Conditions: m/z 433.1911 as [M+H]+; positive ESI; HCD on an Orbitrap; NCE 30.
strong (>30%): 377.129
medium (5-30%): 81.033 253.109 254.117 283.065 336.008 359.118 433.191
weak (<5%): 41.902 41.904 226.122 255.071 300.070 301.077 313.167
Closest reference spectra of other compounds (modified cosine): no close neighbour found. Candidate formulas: C14H25F5N8S (-1.1 ppm), C21H28N4O4S (+1.6 ppm), C17H35F2N2O2PS2 (-1.7 ppm), C19H33N2O5PS (-2.2 ppm), C14H22F6N8O (+4.0 ppm); 86 CHNOPSFCl formulas within 5 ppm. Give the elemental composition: C21H28N4O4S. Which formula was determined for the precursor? C21H29N4O4S+. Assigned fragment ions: 377.129 C17H21N4O4S+; 359.118 C17H19N4O3S+; 283.065 C14H11N4OS+; 253.109 C14H13N4O+. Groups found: sulfone; methoxy; benzene ring; pyridine; pyrazole. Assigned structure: COCCOc1cc2nccc(Nc3n[nH]c(C)c3C)c2cc1S(=O)(=O)C(C)(C)C. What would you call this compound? RIP2 kinase inhibitor 2.
